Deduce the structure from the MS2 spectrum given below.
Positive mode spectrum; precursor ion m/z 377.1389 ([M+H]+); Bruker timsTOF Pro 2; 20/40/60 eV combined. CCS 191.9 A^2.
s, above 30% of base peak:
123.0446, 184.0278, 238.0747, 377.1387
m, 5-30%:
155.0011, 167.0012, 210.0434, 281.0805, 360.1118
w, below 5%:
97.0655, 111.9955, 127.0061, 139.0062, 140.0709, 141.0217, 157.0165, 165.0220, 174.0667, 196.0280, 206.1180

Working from [M+H]+: M = 377.1389 - 1.0073 = 376.1316 Da.
Formula: C18H21ClN4O3, +3.7 ppm, RDBE 10 (one of 126 candidates at 10 ppm).
Diagnostic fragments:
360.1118 C18H19ClN3O3+, loss of ammonia (H3N)
281.0805 C12H14ClN4O2+, loss of C6H8O
238.0747 C11H13ClN3O+, loss of C7H9NO2
210.0434 C9H9ClN3O+, loss of C9H13NO2
184.0278 C7H7ClN3O+, loss of C11H15NO2
167.0012 C7H4ClN2O+, loss of C11H18N2O2
155.0011 C6H4ClN2O+, loss of C12H18N2O2
139.0062 C6H4ClN2+, loss of C12H18N2O3
123.0446 C7H7O2+, loss of C11H15ClN4O
Fragment-to-structure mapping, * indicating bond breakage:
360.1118 *C(=O)c1cnc(N2CCC(NC(=O)c3oc(C)cc3C)CC2)c(Cl)c1
281.0805 *C(=O)NC1CCN(c2ncc(C(N)=O)cc2Cl)CC1
238.0747 *C1CCN(c2ncc(C(N)=O)cc2Cl)CC1
155.0011 *c1ncc(C(N)=O)cc1Cl
Output: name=5-chloro-6-[4-(3,5-dimethylfuran-2-amido)piperidin-1-yl]pyridine-3-carboxamide; formula=C18H21ClN4O3; smiles=Cc1cc(C)c(C(=O)NC2CCN(c3ncc(C(N)=O)cc3Cl)CC2)o1
